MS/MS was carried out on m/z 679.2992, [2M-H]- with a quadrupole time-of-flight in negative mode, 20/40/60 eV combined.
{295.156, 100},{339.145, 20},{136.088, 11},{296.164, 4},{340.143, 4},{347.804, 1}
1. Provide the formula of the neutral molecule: C18H20N4O3
2. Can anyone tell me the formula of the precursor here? C36H39N8O6-
3. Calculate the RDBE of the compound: 11
4. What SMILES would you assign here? Cn1nc(C2CC2)nc1CC(=O)N1CCc2ccccc2C1C(=O)O
5. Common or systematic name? 2-[2-(3-cyclopropyl-1-methyl-1H-1,2,4-triazol-5-yl)acetyl]-1,2,3,4-tetrahydroisoquinoline-1-carboxylic acid
